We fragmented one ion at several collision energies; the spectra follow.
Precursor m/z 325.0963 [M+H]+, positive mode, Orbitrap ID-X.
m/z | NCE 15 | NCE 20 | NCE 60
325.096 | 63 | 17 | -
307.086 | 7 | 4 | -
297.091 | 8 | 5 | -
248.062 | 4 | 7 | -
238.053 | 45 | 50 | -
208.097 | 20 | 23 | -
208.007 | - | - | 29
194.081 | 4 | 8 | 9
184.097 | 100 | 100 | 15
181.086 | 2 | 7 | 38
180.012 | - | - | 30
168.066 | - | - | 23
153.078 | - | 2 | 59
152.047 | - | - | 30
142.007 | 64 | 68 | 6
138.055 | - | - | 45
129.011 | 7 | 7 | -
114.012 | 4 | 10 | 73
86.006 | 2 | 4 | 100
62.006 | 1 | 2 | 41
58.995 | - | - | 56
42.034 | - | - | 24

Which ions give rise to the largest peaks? 238.053 C11H12NO3S+, 208.097 C11H14NO3+, 184.097 C9H14NO3+, 168.066 C8H10NO3+, 153.078 C8H11NO2+, 152.047 C8H8O3+, 142.007 C4H4N3OS+, 138.055 C7H8NO2+. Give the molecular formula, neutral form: C13H16N4O4S. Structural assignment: COc1cc(NC(=O)CSc2cn[nH]n2)cc(OC)c1OC.
